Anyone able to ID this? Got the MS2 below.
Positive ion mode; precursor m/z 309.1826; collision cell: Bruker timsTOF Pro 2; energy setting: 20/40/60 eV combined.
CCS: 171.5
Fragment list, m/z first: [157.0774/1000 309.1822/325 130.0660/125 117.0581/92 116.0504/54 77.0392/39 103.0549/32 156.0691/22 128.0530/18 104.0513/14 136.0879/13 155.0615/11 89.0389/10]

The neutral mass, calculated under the [M+H]+ assumption, is 309.1826 - 1.0073 = 308.1753 Da.
Note: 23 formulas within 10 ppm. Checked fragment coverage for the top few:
C17H20N6 +1.2 ppm, 98%
C14H21FN6O -2.5 ppm, 98%
C16H25ClN4 -4.7 ppm, 26%
C14H24N6S -9.7 ppm, 97%
C17H25FN2S +10.0 ppm, 96%
Coverage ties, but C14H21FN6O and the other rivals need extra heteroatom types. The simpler C17H20N6 is right (+1.2 ppm; RDBE 11).
Fragment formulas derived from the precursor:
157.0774 C10H9N2+, loss of C7H12N4
77.0392 C6H5+, loss of C11H16N6; phenyl
Substructures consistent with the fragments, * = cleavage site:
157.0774 *Cc1ccn(-c2ccccc2)n1
77.0392 *c1ccccc1
Answer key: 2-methyl-N-[(1-phenyl-1H-pyrazol-3-yl)methyl]-5H,6H,7H,8H-[1,2,4]triazolo[1,5-a]pyridin-6-amine (C17H20N6); SMILES Cc1nc2n(n1)CC(NCc1ccn(-c3ccccc3)n1)CC2
FYI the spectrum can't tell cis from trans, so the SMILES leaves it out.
